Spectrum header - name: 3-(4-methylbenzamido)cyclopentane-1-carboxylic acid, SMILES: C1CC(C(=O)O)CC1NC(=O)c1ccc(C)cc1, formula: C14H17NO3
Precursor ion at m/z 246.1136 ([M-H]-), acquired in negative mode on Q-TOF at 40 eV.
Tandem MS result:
#MZ	rel_int
80.051	0.173
82.066	0.138
91.055	1.000
111.045	0.059
134.062	0.381
135.045	0.042
202.123	0.221
246.114	0.177
